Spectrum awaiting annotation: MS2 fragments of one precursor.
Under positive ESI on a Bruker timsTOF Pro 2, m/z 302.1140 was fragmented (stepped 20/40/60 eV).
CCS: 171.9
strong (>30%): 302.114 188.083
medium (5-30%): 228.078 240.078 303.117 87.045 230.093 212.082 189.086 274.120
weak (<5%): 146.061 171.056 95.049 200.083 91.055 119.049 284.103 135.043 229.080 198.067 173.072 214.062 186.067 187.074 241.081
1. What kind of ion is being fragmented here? [M+H]+
2. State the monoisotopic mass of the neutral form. 301.1063
3. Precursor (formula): C15H16N3O4+
4. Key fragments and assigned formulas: 240.078 C13H10N3O2+, 228.078 C12H10N3O2+, 188.083 C10H10N3O+
5. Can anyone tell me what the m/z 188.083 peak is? C10H10N3O+
6. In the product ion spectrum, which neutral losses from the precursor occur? C3H6O2 (C3H6O2 (methyl acetate or propionic acid)) to 228.078
7. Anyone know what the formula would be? C15H15N3O4
8. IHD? 10
9. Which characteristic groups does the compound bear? amide; benzene ring; pyrimidine
10. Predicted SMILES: c1(Oc2cnc(NC(=O)C3COCCO3)nc2)ccccc1
